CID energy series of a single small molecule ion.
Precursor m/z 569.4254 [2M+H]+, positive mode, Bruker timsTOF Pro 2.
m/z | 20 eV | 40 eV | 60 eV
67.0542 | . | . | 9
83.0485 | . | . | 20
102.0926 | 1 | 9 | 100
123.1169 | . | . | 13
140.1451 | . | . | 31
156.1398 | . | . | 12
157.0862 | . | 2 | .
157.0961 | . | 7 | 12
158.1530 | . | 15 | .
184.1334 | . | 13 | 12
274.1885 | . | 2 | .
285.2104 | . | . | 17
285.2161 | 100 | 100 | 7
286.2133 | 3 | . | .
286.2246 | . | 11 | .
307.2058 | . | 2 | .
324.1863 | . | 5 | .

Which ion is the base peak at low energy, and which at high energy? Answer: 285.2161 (C15H29N2O3+) and 102.0926 (C5H12NO+), respectively.
fragments	285.2161 C15H29N2O3+; 184.1334 C10H18NO2+; 158.1530 C9H20NO+; 157.0961 C7H13N2O2+; 156.1398 C9H18NO+; 140.1451 C9H18N+; 123.1169 C9H15+; 102.0926 C5H12NO+
formula	C15H28N2O3
smiles	CC(C)(C)C1OCCC1CNC(=O)NCC1CCOC1
